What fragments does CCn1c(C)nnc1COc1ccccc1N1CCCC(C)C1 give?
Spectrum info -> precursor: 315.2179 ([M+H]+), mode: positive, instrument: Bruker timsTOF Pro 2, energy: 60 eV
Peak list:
93.0336|11 "C6H5O+"
97.0635|27
120.0449|100 "C7H6NO+"
122.0605|25 "C7H8NO+"
124.0874|53 "C6H10N3+"
134.0602|17 "C8H8NO+"
136.0763|28 "C8H10NO+"
146.0611|11 "C9H8NO+"
148.0764|21 "C9H10NO+"
162.0921|22 "C10H12NO+"
174.0916|11 "C11H12NO+"
190.1231|45 "C12H16NO+"
CCS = 174.4
